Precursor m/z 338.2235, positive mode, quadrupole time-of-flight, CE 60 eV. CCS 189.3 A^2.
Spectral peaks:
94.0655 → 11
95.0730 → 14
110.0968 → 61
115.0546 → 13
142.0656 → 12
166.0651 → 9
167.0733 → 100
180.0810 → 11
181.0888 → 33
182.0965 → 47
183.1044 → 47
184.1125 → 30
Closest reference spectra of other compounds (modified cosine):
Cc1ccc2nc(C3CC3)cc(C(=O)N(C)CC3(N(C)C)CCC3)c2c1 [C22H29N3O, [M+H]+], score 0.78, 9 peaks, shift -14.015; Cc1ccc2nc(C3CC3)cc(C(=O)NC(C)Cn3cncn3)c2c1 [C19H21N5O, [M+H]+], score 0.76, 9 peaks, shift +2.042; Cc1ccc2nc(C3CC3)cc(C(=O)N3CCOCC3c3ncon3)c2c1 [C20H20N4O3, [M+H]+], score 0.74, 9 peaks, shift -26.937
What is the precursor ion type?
[M+H]+
MONOISOTOPIC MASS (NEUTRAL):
337.2154
What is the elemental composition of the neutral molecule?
C21H27N3O
Name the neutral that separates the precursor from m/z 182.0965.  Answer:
C8H16N2O
RDBE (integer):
10
Groups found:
amide; tertiary amine; benzene ring; pyridine; piperidine
Compound:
2-cyclopropyl-6-methyl-N-[(1-methylpiperidin-3-yl)methyl]quinoline-4-carboxamide
Compound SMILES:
Cc1ccc2nc(C3CC3)cc(C(=O)NCC3CCCN(C)C3)c2c1
